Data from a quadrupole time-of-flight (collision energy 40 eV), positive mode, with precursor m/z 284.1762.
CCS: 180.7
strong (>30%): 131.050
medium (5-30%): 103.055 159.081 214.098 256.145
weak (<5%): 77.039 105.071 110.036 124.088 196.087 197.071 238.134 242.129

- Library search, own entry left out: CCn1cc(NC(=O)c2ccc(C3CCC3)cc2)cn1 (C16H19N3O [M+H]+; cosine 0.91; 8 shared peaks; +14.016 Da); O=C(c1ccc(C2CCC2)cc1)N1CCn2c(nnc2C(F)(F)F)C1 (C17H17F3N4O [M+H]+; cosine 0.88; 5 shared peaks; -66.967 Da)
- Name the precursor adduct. [M+H]+
- Give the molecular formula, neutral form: C17H21N3O
- Characteristic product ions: 77.039 = phenyl
- Please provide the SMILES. CCCn1cc(NC(=O)c2ccc(C3CCC3)cc2)cn1
